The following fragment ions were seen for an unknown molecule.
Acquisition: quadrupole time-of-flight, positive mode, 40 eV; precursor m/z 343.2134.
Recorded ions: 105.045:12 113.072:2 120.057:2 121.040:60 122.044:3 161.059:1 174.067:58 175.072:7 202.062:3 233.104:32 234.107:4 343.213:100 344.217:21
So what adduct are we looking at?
[M+H]+
Q: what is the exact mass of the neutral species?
342.2056
PRECURSOR_FORMULA:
C19H27N4O2+
Which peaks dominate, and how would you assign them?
233.104 C11H13N4O2+; 202.062 C10H8N3O2+; 174.067 C9H8N3O+
The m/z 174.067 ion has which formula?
C9H8N3O+
From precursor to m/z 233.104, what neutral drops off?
C8H14
Assigned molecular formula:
C19H26N4O2
Degree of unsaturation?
9
Functional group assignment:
amide, pyridine, long alkyl chain
Structure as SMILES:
CN(C(=O)CCc1nc(-c2ccncc2)no1)C1CCCCCCC1
